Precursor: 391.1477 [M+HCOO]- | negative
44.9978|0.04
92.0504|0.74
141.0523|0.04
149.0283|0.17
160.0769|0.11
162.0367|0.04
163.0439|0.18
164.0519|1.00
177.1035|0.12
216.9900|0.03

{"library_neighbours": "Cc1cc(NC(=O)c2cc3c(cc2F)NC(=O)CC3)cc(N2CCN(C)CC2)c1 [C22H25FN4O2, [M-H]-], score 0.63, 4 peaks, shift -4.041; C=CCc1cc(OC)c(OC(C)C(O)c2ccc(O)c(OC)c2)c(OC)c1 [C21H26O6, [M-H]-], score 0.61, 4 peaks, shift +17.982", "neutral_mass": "346.1493", "candidate_formulas": "C19H20F2N2O2 (+0.6 ppm), C20H24FO2P (-0.9 ppm), C9H27ClN8S2 (+1.8 ppm), C14H18N8O3 (-2.0 ppm), C22H19FN2O (+3.9 ppm); 34 CHNOPSFCl formulas within 5 ppm", "formula": "C19H20F2N2O2", "rdbe": "10", "groups": "amide; benzene ring; aryl fluoride", "smiles": "CC(C(=O)NC(C)(C)C(=O)Nc1ccccc1)c1c(F)cccc1F", "instrument": "Orbitrap ID-X", "collision_energy": "NCE 60%"}
